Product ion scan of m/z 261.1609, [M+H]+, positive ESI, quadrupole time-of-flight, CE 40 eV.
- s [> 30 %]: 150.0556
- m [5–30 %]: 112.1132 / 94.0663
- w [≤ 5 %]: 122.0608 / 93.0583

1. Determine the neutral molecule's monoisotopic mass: 260.1525
2. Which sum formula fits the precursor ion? C15H21N2O2+
3. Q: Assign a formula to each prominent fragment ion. 150.0556 C8H8NO2+, 112.1132 C7H14N+, 94.0663 C6H8N+
4. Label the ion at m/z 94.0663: C6H8N+
5. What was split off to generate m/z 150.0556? C7H13N
6. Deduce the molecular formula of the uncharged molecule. C15H20N2O2
7. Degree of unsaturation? 7
8. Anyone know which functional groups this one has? amide, pyridine, pyrrolidine
9. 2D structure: Cc1cc(C)c(C(=O)N2CC3CCCC3C2)c(=O)[nH]1
